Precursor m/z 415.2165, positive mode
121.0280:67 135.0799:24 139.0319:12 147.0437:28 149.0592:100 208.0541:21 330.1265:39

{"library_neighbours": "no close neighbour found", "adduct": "[M+H]+", "neutral_mass": "414.2089", "candidate_formulas": "C23H36Cl2O2 (0.0 ppm), C22H30N4O2S (+0.7 ppm), C20H32FN2O4P (+2.1 ppm), C19H31FN4O3S (-2.1 ppm), C13H30N6O9 (+4.3 ppm); 48 CHNOPSFCl formulas within 5 ppm", "formula": "C22H30N4O2S", "fragments": "330.1265 C17H20N3O2S+, 149.0592 C9H9O2+, 121.0280 C7H5O2+", "smiles": "CCOc1ccc(C(=O)N2CCN(c3nc(CN4CCCCC4)cs3)CC2)cc1", "name": "1-(4-ETHOXYBENZOYL)-4-{4-[(PIPERIDIN-1-YL)METHYL]-1,3-THIAZOL-2-YL}PIPERAZINE", "instrument": "Orbitrap ID-X", "collision_energy": "NCE 60"}
